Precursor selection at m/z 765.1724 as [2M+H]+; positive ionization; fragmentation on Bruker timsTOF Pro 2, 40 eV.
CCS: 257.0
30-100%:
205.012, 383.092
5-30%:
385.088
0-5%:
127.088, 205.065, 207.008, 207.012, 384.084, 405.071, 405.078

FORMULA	C17H19FN2O3S2
FRAGMENTS	205.012 C11H6FOS+
NAME	N-{1-[5-(2-fluorophenyl)thiophene-2-carbonyl]piperidin-3-yl}methanesulfonamide
SMILES	C1(NS(C)(=O)=O)CCCN(C(=O)c2ccc(-c3ccccc3F)s2)C1
